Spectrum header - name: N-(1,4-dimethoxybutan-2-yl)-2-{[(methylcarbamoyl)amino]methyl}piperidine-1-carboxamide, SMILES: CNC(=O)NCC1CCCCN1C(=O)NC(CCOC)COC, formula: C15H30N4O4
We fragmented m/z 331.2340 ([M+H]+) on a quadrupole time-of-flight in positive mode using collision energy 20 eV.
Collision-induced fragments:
98.097|4 C6H12N+
115.123|34 C6H15N2+
141.103|20 C7H13N2O+
167.083|2 C8H11N2O2+
172.145|100 C8H18N3O+
268.166|21 C13H22N3O3+
300.192|28 C14H26N3O4+
331.234|3 C15H31N4O4+
Ion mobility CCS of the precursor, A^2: 176.2
